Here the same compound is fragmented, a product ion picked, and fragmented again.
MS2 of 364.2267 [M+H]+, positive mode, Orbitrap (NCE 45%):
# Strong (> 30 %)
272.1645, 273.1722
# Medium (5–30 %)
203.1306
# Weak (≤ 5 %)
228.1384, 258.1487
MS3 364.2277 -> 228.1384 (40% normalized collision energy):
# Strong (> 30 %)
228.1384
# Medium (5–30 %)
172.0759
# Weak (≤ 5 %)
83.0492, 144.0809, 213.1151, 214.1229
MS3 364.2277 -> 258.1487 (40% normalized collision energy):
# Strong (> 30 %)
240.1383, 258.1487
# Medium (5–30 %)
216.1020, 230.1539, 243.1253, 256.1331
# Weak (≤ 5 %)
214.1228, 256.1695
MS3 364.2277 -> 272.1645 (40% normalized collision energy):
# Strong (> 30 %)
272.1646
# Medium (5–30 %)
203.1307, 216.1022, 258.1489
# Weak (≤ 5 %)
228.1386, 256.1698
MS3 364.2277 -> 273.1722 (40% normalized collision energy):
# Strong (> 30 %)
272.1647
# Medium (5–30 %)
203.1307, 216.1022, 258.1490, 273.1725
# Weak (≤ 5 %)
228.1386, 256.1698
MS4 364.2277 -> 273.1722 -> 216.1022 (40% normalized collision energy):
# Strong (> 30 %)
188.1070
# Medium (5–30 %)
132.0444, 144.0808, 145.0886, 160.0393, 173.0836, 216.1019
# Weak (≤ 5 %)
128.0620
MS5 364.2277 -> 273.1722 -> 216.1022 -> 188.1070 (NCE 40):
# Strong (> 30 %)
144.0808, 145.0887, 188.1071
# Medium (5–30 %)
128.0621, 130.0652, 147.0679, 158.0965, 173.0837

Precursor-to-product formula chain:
C24H30NO2+ -(C9H12O)-> C15H18NO+
C24H30NO2+ -(C8H10)-> C16H20NO2+
C24H30NO2+ -(C7H8)-> C17H22NO2+
C24H30NO2+ -(C7H7)-> C17H23NO2+ -(C4H9)-> C13H14NO2+ -(CO)-> C12H14NO+
{"formula": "C24H29NO2", "smiles": "CC1(C)CC(=O)C2=C(C1)NC1=C(C(=O)CC(C)(C)C1)C2Cc1ccccc1"}
